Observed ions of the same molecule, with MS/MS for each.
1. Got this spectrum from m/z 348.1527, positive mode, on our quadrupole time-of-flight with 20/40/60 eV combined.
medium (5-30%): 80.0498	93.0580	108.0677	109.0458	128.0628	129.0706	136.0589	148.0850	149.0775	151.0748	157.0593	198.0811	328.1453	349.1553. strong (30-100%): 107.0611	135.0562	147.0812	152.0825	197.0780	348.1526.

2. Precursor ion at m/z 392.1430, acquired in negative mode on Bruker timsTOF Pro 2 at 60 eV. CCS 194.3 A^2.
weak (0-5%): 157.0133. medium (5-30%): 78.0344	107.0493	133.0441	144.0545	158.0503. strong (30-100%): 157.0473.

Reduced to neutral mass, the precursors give 347.1454 from 348.1527 as [M+H]+, 347.1448 from 392.1430 as [M+HCOO]-.
Question: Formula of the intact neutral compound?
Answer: C18H19F2N3O2
Question: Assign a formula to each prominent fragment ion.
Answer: from the [M+H]+ precursor, 328.1453 C18H19FN3O2+; 197.0780 C11H11F2O+; 80.0498 C5H6N+
Question: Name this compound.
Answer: 3-[6-(difluoromethoxy)-1,2,3,4-tetrahydronaphthalen-1-yl]-1-[(pyridin-4-yl)methyl]urea
Question: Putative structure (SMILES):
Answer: N(Cc1ccncc1)C(=O)NC1CCCc2cc(OC(F)F)ccc21
